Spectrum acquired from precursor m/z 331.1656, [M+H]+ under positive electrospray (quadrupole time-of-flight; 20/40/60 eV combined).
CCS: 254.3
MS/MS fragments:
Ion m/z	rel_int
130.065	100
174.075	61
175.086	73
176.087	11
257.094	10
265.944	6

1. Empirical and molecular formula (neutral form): C18H22N2O4
2. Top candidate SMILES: C(CC(=O)OC(C)(C)C)C(=O)Nc1ccc(C)c(-c2ncco2)c1
